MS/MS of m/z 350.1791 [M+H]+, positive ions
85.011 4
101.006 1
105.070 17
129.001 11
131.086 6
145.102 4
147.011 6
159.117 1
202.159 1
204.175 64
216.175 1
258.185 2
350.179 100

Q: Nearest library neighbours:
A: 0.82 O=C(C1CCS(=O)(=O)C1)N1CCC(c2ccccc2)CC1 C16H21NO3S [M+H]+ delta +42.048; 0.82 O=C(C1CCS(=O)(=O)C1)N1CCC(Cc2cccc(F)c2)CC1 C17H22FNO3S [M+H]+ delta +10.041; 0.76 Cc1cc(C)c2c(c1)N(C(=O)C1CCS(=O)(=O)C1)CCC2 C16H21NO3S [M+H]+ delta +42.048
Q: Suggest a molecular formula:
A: C19H27NO3S
Q: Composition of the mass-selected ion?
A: C19H28NO3S+
Q: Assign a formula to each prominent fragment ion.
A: 204.175 C14H22N+; 147.011 C5H7O3S+; 131.086 C10H11+; 129.001 C5H5O2S+; 105.070 C8H9+
Q: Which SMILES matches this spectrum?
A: Cc1ccc(CCC2CCN(C(=O)C3CCS(=O)(=O)C3)CC2)cc1
Q: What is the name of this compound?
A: 3-{4-[2-(4-methylphenyl)ethyl]piperidine-1-carbonyl}-1lambda6-thiolane-1,1-dione
Q: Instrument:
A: Bruker timsTOF Pro 2
Q: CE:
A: stepped 20/40/60 eV
Q: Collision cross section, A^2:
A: 190.3
